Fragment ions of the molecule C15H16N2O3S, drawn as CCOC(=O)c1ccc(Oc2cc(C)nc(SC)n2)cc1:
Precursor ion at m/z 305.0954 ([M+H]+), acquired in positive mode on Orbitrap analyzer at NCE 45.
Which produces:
91.054 : 6 [C7H7+]; 139.032 : 20 [C6H7N2S+]; 150.037 : 9; 194.027 : 88; 222.059 : 15; 229.061 : 25 [C12H9N2O3+]; 277.064 : 100 [C13H13N2O3S+]; 305.096 : 9 [C15H17N2O3S+]
